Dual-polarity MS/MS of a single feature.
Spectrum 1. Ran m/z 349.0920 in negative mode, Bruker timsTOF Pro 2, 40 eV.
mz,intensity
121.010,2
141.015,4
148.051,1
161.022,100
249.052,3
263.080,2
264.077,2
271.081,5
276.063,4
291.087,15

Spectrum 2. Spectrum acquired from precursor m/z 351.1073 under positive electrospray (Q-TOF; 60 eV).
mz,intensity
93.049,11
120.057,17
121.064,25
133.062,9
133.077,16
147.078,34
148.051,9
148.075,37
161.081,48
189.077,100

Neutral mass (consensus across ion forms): 350.0993 from 349.0920 as [M-H]-; 350.1000 from 351.1073 as [M+H]+
{"formula": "C16H13F3N4O2", "fragments": "from the [M+H]+ precursor, 189.077 C9H9N4O+; 161.081 C8H9N4+", "smiles": "Cc1n[nH]c2ncc(NC(=O)COc3ccc(C(F)(F)F)cc3)cc12"}
